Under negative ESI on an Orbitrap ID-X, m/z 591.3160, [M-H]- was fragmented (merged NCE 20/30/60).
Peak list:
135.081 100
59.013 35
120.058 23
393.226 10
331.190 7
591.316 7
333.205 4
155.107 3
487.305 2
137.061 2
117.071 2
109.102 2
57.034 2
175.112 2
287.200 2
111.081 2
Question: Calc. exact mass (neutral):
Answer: 592.3247
Question: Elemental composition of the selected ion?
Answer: C32H47O10-
Question: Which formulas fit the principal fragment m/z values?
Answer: 393.226 C22H33O6-, 331.190 C20H27O4-, 135.081 C9H11O-, 120.058 C8H8O-, 59.013 C2H3O2-
Question: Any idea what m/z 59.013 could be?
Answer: C2H3O2-
Question: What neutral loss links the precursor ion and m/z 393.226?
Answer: C10H14O4
Question: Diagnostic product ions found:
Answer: 59.013 = acetate or sugar cross-ring ion
Question: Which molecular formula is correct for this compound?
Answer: C32H48O10
Question: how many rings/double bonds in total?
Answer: 9
Question: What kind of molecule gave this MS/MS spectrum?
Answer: Triterpenoids
Question: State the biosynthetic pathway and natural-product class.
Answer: Terpenoids; Triterpenoids; Cucurbitane triterpenoids
Question: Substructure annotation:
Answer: carboxylic acid; ester; ketone; alcohol
Question: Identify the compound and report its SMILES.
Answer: CC(=O)OC(C)(C)CCC(=O)C(C)(O)C1C(O)CC2(C)C3CC=C(C(C)(C)C(=O)O)C(CC(=O)O)C3(C)C(=O)CC12C
Question: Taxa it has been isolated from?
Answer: Trichosanthes cucumeroides
